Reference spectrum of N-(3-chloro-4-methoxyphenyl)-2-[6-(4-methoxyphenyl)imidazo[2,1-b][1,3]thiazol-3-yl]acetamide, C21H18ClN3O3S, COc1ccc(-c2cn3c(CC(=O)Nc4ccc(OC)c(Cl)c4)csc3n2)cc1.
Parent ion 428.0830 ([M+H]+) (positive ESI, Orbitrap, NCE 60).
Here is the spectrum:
244.0662 999
271.0534 212
205.0426 157
147.0673 150
243.0583 143
229.0428 68
178.0318 64
222.0311 49
206.0506 49
211.0864 48
202.0555 44
228.0348 41
187.0623 39
230.0506 36
245.0734 32
199.0859 27
428.0827 24
256.0298 24
194.0361 22
156.0204 20
